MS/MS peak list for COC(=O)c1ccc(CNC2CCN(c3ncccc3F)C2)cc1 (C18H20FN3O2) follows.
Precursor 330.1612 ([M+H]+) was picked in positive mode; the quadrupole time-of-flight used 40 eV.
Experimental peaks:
77.039: 25; 91.054: 26; 96.025: 129; 98.041: 55; 113.052: 46
118.042: 31; 121.065: 849; 123.036: 98; 125.051: 285; 136.056: 50
137.052: 298; 139.068: 34; 145.077: 53; 148.056: 58; 149.060: 1000
153.070: 104; 160.087: 68; 163.067: 180; 165.083: 801; 180.094: 33
